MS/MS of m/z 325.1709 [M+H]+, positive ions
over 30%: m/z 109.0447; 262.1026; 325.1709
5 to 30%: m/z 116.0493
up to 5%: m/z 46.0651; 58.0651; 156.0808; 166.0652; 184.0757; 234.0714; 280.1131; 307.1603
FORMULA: C20H21FN2O
FRAGMENTS: 280.1131 C18H15FNO+, 262.1026 C18H13FN+, 116.0493 C8H6N+, 109.0447 C7H6F+, 58.0651 C3H8N+
DIAGNOSTIC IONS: 109.0447 = fluorobenzyl, 58.0651 = dimethyliminium
CLASS: Phenylbutylamines
NAME: Escitalopram
SMILES: c1(C2(CCCN(C)C)OCc3cc(C#N)ccc32)ccc(F)cc1
INSTRUMENT: Orbitrap ID-X
COLLISION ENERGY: 20% (normalized)
